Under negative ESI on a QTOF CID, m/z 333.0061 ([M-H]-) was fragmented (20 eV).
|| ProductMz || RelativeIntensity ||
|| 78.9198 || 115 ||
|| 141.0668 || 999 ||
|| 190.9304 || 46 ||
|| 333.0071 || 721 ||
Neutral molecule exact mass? 334.0128
Assigned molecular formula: C12H13BrF2N2O2
Which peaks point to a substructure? 78.9198 = bromide
Proposed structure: CC(C)(CNC(=O)c1cc(F)c(F)cc1Br)C(N)=O
Any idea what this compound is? 3-[(2-bromo-4,5-difluorophenyl)formamido]-2,2-dimethylpropanamide
